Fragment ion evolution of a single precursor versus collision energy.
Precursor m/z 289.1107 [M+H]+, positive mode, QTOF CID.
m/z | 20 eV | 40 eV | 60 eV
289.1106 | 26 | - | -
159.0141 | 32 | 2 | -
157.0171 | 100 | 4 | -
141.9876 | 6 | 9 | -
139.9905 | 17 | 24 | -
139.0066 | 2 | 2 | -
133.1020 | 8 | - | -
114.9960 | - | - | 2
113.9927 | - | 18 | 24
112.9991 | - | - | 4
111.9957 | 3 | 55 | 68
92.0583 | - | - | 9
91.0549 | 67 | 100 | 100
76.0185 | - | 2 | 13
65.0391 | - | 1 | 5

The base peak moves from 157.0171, C6H6ClN2O+, at the lowest energy to 91.0549, C7H7+, at the highest.
Annotate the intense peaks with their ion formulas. 157.0171 C6H6ClN2O+; 139.9905 C6H3ClNO+; 111.9957 C5H3ClN+; 91.0549 C7H7+; 76.0185 C5H2N+. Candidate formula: C16H17ClN2O. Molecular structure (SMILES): CC(CCc1ccccc1)NC(=O)c1cc(Cl)ccn1.
